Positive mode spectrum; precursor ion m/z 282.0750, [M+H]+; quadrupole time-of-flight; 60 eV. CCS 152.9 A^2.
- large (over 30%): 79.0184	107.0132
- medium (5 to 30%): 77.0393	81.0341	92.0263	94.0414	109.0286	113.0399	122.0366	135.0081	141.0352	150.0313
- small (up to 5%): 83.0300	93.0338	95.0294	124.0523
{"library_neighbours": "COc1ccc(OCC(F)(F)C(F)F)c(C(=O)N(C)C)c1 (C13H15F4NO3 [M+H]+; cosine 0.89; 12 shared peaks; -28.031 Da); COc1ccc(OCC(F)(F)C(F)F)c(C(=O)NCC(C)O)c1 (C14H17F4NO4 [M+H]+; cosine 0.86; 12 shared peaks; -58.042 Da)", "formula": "C11H11F4NO3", "fragments": "150.0313 C8H6O3+, 135.0081 C7H3O3+, 122.0366 C7H6O2+, 94.0414 C6H6O+", "smiles": "COc1ccc(OCC(F)(F)C(F)F)c(C(N)=O)c1"}
